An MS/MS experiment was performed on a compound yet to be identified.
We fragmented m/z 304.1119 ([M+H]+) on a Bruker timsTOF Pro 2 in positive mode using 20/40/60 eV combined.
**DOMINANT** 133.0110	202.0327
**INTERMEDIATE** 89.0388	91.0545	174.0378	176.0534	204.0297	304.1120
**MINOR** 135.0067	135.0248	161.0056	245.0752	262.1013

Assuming [M+H]+, what neutral mass results? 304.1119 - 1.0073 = 303.1046 Da.
Mass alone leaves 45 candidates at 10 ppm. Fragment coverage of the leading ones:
C9H16F3N3O5 +1.4 ppm, 82%
C15H17N3O2S +1.6 ppm, 97%
C10H18ClN7S +4.4 ppm, 90%
C8H14FN9OS +6.7 ppm, 96%
Of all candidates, C15H17N3O2S explains the product ions best (+1.6 ppm, RDBE 9).
Given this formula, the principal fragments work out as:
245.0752 C13H13N2OS+, loss of C2H5NO
202.0327 C11H8NOS+, loss of C4H10N2O
176.0534 C10H10NS+, loss of C5H8N2O2
174.0378 C10H8NS+, loss of C5H10N2O2
Best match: c1(-c2ccccc2)nc(C)sc1C(=O)NCCNC(C)=O [C15H17N3O2S]
